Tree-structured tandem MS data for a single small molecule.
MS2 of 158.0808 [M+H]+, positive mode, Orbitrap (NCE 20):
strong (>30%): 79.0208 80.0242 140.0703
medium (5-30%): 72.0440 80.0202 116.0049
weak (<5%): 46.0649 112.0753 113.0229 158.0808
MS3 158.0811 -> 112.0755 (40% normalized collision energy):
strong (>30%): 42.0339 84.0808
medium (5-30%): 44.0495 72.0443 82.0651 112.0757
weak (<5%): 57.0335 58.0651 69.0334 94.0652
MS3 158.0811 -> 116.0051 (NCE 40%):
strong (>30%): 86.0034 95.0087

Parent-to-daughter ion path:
C7H12NO3+ -(CH2O2)-> C6H10NO+
Q: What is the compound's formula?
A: C7H11NO3
Q: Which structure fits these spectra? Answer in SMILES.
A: CN(C)C(=O)C1CC1C(=O)O
